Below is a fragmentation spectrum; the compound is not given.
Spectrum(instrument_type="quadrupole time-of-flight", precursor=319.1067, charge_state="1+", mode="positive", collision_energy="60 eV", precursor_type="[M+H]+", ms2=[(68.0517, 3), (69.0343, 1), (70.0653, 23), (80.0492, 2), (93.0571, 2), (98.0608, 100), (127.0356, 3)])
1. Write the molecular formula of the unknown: C14H14F4N2O2
2. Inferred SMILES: CN1C(=O)CCC1C(=O)Nc1cccc(C(F)C(F)(F)F)c1
3. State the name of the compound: 1-methyl-5-oxo-N-[3-(1,2,2,2-tetrafluoroethyl)phenyl]pyrrolidine-2-carboxamide
